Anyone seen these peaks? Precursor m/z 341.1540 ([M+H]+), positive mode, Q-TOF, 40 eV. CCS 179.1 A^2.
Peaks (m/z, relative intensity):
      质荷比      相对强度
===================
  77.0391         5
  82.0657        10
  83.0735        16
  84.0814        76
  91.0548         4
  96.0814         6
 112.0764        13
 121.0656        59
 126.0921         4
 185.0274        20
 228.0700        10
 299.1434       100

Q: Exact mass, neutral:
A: 340.1457
Q: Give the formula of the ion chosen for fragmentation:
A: C16H25N2O4S+
Q: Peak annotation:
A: 299.1434 C14H23N2O3S+, 185.0274 C8H9O3S+, 121.0656 C8H9O+, 84.0814 C5H10N+, 83.0735 C5H9N+
Q: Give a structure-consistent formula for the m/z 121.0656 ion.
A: C8H9O+
Q: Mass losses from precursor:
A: C2H2O (ketene) to 299.1434
Q: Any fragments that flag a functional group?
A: 77.0391 = phenyl
Q: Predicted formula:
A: C16H24N2O4S
Q: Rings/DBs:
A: 6
Q: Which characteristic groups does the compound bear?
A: amide; sulfonamide; benzene ring; pyrrolidine
Q: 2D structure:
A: CCOc1cccc(S(=O)(=O)N(C)CC2CCN(C(C)=O)C2)c1
